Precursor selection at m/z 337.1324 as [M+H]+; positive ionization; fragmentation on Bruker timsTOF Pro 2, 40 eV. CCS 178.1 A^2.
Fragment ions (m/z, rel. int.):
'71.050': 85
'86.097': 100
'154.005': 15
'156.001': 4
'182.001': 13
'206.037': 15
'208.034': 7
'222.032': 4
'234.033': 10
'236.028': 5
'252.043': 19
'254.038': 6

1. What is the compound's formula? C17H21ClN2O3
2. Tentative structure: O=C(Nc1cc(Cl)ccc1C(=O)N1CCCCC1)C1CCCO1
